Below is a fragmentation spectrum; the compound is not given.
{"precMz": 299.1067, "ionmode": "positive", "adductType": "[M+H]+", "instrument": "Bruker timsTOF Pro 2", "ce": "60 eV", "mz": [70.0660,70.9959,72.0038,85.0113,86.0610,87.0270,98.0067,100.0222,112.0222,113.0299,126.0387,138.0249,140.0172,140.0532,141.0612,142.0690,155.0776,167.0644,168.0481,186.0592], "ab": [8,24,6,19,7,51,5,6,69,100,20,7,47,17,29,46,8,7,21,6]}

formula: C13H18N2O4S
smiles: CCCc1nc(C)c(C(=O)N2CCOC(C(=O)O)C2)s1
name: 4-(4-methyl-2-propyl-1,3-thiazole-5-carbonyl)morpholine-2-carboxylic acid
